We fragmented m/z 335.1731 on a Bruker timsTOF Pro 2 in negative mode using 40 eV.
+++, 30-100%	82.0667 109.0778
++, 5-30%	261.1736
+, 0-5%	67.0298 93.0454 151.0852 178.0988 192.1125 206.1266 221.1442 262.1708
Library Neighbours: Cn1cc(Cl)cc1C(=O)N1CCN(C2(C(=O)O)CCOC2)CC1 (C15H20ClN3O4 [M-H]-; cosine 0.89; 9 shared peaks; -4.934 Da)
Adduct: [M-H]-
Neutral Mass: 336.1798
Formula: C16H24N4O4
Fragments: 261.1736 C14H21N4O-; 178.0988 C9H12N3O-; 109.0778 C6H9N2-; 82.0667 C5H8N-; 67.0298 C3H3N2-
Smiles: CC(C)n1ccc(C(=O)N2CCN(C3(C(=O)O)CCOC3)CC2)n1
Name: 3-{4-[1-(propan-2-yl)-1H-pyrazole-3-carbonyl]piperazin-1-yl}oxolane-3-carboxylic acid
